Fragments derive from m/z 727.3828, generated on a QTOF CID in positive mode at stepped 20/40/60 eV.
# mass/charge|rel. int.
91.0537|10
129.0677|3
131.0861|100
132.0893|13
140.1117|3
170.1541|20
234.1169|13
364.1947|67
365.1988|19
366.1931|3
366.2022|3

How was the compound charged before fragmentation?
[2M+H]+
MolecularFormula:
C20H29NO3S
Diagnostic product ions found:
91.0537 = benzyl/tropylium
Canonical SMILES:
CC1CCCCC1NC(=O)C(C)S(=O)(=O)Cc1ccccc1C1CC1
